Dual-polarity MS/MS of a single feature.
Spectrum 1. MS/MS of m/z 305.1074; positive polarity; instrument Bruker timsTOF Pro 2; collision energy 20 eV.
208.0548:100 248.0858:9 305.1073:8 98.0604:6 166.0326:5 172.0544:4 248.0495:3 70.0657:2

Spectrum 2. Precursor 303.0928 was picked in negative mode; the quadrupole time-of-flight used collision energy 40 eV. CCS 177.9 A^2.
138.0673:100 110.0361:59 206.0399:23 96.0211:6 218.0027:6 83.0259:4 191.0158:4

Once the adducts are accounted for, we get 304.1001 from 305.1074 as [M+H]+; 304.1001 from 303.0928 as [M-H]-.
{"formula": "C14H16N4O2S", "fragments": "from the [M+H]+ precursor, 208.0548 C9H10N3OS+, 98.0604 C5H8NO+", "smiles": "O(C)c1ccc(-c2nsc(NC(=O)CNC3CC3)n2)cc1"}
